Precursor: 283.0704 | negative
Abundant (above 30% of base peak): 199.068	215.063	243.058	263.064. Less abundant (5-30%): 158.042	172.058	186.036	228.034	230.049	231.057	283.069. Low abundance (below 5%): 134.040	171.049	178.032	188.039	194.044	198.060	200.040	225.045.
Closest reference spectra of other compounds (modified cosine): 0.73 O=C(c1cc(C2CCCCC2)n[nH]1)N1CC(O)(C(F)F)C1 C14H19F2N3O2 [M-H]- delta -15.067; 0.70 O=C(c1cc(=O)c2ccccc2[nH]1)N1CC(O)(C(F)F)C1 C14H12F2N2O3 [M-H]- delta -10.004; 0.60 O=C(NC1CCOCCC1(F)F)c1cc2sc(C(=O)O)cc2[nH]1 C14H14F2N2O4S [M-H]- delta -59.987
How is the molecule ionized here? [M-H]-
Possible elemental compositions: C13H11F3N2O2 (+1.5 ppm), C15H12N2O4 (-7.1 ppm), C19H9FN2 (+9.5 ppm); 39 CHNOPSFCl formulas within 10 ppm
Anyone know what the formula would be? C13H11F3N2O2
Annotation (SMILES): c12ccc(F)cc1cc(C(=O)N1CC(O)(C(F)F)C1)[nH]2
MS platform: Bruker timsTOF Pro 2
Energy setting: 20 eV
Collision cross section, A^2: 154.9
